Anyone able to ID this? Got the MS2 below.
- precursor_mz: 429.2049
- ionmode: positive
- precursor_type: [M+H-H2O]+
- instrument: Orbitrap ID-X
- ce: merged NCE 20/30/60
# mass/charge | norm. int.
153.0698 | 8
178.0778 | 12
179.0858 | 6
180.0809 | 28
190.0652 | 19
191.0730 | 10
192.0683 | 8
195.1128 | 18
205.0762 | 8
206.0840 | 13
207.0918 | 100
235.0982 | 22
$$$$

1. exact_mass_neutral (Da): 446.2066
2. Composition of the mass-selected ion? C24H25N6O2+
3. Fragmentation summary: 235.0982 C14H11N4+; 207.0918 C14H11N2+; 195.1128 C10H15N2O2+
4. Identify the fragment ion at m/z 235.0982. C14H11N4+
5. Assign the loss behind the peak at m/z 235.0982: C10H14N2O2
6. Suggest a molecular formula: C24H26N6O3
7. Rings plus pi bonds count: 15
8. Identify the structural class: Biphenyls and derivatives
9. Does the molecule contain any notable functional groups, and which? carboxylic acid, alcohol, benzene ring, imidazole
10. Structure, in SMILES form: CCCc1nc(C(C)(C)O)c(C(=O)O)n1Cc1ccc(-c2ccccc2-c2nn[nH]n2)cc1
11. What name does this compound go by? Olmesartan
